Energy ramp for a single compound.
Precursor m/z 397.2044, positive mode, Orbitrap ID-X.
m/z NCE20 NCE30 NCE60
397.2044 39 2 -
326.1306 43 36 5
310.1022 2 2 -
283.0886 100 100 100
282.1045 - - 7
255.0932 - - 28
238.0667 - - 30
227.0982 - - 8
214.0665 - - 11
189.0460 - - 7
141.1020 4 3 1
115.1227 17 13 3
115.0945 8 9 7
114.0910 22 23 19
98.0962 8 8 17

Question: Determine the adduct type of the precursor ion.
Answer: [M+H]+
Question: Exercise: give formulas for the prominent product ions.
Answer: 326.1306 C18H17FN3O2+; 283.0886 C16H12FN2O2+; 255.0932 C15H12FN2O+; 238.0667 C15H9FNO+; 115.1227 C6H15N2+; 98.0962 C6H12N+
Question: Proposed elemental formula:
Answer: C22H25FN4O2
Question: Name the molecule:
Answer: Toceranib
Question: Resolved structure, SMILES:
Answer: Cc1[nH]c(C=C2C(=O)Nc3ccc(F)cc32)c(C)c1C(=O)NCCN1CCCC1
